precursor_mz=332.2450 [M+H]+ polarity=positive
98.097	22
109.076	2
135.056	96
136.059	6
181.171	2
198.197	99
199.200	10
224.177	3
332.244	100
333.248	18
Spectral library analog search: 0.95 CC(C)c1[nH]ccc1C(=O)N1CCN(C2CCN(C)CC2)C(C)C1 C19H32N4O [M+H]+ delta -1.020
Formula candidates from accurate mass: C18H29N5O (+1.5 ppm), C15H30FN5O2 (-1.9 ppm), C18H37NS2 (+3.0 ppm), C16H34N3O2P (-3.4 ppm), C17H34ClN3O (-4.0 ppm); 9 CHNOPSFCl formulas within 10 ppm
Neutral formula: C18H29N5O
Main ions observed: 198.197 C11H24N3+; 135.056 C7H7N2O+; 98.097 C6H12N+
Which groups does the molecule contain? tertiary amine, urea, pyridine, piperidine
Proposed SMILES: Cc1ccc(NC(=O)NC2CCN(C3CCN(C)CC3)CC2)cn1
Instrument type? Bruker timsTOF Pro 2
CE: 20 eV
Collision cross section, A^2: 187.4
